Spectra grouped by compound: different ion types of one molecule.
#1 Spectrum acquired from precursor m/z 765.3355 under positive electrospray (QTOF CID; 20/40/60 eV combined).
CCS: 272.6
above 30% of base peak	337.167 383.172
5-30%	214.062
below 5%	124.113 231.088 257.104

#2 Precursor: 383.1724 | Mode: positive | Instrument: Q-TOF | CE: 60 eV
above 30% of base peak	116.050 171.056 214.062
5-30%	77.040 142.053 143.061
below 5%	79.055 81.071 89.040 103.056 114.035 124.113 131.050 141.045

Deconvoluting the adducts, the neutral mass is 382.1641 from 765.3355 as [2M+H]+, 382.1651 from 383.1724 as [M+H]+.
Formula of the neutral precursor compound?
C20H22N4O4
Major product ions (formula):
from the [2M+H]+ precursor, 383.172 C20H23N4O4+, 337.167 C19H21N4O2+, 231.088 C11H11N4O2+, 214.062 C11H8N3O2+
Putative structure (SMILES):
C12CCCCC1N(C(=O)c1cc(C(N)=O)n(-c3ccccc3)n1)C(C(=O)O)C2
